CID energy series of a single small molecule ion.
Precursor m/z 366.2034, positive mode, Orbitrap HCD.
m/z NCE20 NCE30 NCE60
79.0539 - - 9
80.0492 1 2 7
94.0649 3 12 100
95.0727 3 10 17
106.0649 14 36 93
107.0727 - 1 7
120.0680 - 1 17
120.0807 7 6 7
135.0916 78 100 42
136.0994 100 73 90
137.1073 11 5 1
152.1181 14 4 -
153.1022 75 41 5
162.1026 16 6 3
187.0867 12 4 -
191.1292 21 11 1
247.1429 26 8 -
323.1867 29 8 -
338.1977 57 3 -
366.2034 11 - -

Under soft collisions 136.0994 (C8H12N2+) leads; under hard collisions 94.0649 (C6H8N+) leads.
- How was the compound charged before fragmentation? [M+H]+
- Write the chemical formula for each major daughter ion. 187.0867 C11H11N2O+; 162.1026 C9H12N3+; 152.1181 C8H14N3+; 137.1073 C8H13N2+; 136.0994 C8H12N2+; 135.0916 C8H11N2+; 120.0680 C7H8N2+; 106.0649 C7H8N+
- Determine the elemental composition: C19H23N7O
- SMILES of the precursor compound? O=C(NCc1cccc(N(C)C)n1)C(Cc1ccccc1)n1nnnc1C
